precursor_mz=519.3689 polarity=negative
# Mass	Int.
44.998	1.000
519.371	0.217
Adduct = [M+HCOO]-
Formula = C30H50O4
Rdbe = 6
Class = Lipids and lipid-like molecules > Steroids and steroid derivatives
Np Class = Terpenoids; Triterpenoids
Groups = ketone; alcohol; steroid-type tetracycle
Name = Bryodulcosigenin
Smiles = CC(CCC(O)C(C)(C)O)C1CCC2(C)C3CC=C4C(CCC(O)C4(C)C)C3(C)C(=O)CC12C
Instrument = Orbitrap ID-X
Collision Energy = NCE 15%
